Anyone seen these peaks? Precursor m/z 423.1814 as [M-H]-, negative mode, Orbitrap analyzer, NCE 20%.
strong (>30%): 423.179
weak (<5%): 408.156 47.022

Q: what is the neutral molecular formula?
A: C25H28O6
Q: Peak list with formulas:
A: 408.156 C24H24O6-
Q: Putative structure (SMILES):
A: COc1cc2oc3cc(O)c(OC)c(CC=C(C)C)c3c(=O)c2c(O)c1CC=C(C)C
Q: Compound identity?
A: beta-Mangostin
Q: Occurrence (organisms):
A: Garcinia mangostana, Cratoxylum cochinchinense, Garcinia fusca, Garcinia dulcis, among others
